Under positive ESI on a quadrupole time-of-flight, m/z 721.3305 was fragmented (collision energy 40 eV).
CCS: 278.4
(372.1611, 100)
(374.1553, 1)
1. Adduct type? [2M+Na]+
2. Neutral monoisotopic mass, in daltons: 349.1712
3. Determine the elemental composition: C19H27NO3S
